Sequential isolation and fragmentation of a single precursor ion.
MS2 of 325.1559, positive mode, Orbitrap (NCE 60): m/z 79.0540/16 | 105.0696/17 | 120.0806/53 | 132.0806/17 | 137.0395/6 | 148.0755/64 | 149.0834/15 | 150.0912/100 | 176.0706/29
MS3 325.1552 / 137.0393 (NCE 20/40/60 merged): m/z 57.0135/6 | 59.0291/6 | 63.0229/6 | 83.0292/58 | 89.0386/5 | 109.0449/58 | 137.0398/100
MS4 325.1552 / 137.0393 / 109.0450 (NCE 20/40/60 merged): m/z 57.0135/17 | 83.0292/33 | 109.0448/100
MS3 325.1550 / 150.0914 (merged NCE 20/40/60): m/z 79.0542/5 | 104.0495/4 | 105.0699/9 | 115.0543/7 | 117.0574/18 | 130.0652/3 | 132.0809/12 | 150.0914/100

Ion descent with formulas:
C19H21N2O3+, minus C10H9NO2 gives C9H12NO+
{"adduct": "[M+H]+", "formula": "C19H20N2O3", "smiles": "O=C(c1cc(=O)[nH]c2c1CCCC2)N1CCOc2ccccc2C1"}
